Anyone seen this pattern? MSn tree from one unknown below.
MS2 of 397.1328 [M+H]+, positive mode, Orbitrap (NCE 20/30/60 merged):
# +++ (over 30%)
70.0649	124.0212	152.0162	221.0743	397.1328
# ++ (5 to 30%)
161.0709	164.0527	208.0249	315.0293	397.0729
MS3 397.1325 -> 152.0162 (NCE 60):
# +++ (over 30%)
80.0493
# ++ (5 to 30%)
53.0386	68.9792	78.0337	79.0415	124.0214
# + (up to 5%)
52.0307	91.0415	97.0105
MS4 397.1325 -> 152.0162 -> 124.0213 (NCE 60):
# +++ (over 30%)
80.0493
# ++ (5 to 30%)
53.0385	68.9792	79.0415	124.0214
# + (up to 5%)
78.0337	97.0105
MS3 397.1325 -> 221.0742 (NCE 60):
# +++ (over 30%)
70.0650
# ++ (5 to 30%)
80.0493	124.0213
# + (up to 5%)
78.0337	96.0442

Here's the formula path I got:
C20H21N4O3S+ -(C13H15N3O2)-> C7H6NOS+ -(CO)-> C6H6NS+
C20H21N4O3S+ -(C9H8N2O2)-> C11H13N2OS+
{"formula": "C20H20N4O3S", "smiles": "COc1ccccc1-c1noc(C2CCCN2C(=O)CSc2ccncc2)n1", "name": "1-{2-[3-(2-METHOXYPHENYL)-1,2,4-OXADIAZOL-5-YL]PYRROLIDIN-1-YL}-2-(PYRIDIN-4-YLSULFANYL)ETHAN-1-ONE"}
